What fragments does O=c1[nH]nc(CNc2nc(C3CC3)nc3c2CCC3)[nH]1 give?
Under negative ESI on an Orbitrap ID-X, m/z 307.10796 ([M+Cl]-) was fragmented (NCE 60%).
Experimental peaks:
LARGE [above 30% of base peak] | 174.10283 [C10H12N3-]
MEDIUM [5-30%] | 41.01403; 41.99802 [CNO-]
SMALL [below 5%] | 66.03434; 107.06087; 172.08743 [C10H10N3-]; 271.13071 [C13H15N6O-]
